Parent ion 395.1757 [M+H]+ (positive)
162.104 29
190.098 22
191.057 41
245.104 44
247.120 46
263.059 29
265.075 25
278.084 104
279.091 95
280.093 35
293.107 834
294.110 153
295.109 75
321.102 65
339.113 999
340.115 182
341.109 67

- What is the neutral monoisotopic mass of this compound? 394.1675
- Assigned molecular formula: C18H26N4O4S
- What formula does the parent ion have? C18H27N4O4S+
- Which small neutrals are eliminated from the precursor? C4H8 (butene) to 339.113
- What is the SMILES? Cn1c(=O)c2c(SCC(=O)OC(C)(C)C)nc(C(C)(C)C)nc2n(C)c1=O
- Instrument: Bruker timsTOF Pro 2
- Collision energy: 20/40/60 eV combined
- Collision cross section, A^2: 195.6
